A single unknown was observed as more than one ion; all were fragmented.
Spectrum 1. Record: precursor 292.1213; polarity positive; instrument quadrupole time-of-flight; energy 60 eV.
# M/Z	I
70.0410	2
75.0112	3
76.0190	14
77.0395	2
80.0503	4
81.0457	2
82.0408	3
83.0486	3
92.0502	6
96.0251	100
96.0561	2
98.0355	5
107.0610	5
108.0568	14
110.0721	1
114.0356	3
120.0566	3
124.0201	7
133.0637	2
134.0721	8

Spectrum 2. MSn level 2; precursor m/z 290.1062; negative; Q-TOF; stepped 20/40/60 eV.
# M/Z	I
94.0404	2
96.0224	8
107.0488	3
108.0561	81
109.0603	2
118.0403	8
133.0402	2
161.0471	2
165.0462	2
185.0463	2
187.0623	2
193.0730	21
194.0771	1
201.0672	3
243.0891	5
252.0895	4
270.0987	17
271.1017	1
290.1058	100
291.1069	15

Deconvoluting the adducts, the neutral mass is 291.1140 from 292.1213 as [M+H]+, 291.1135 from 290.1062 as [M-H]-.
1. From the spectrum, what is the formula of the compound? C13H14FN5O2
2. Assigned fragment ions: from the [M+H]+ precursor, 124.0201 C6H3FNO+, 96.0251 C5H3FN+
3. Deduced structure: O=C(NCC1CCC(c2ncn[nH]2)O1)c1ncccc1F
4. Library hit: 3-fluoro-N-{[(2R,5S)-5-(1H-1,2,4-triazol-5-yl)oxolan-2-yl]methyl}pyridine-2-carboxamide
